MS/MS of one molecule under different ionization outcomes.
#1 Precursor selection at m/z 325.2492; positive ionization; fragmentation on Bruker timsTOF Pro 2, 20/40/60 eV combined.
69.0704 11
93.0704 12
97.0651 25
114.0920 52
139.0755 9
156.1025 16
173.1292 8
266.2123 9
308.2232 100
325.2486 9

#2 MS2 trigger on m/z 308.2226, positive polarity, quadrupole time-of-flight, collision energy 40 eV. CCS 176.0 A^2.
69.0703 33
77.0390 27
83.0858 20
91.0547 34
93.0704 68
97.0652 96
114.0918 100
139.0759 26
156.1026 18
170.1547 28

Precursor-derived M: 324.2419 from 325.2492 as [M+H]+; 324.2419 from 308.2226 as [M+H-NH3]+.
Q: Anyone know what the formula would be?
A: C18H32N2O3
Q: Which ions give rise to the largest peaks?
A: from the [M+H]+ precursor, 308.2232 C18H30NO3+; 156.1025 C8H14NO2+; 114.0920 C6H12NO+; 97.0651 C6H9O+; 93.0704 C7H9+
Q: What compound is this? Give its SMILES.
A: CC1(C)CCCC(CC(=O)NC(CC(N)=O)C2CCOCC2)C1
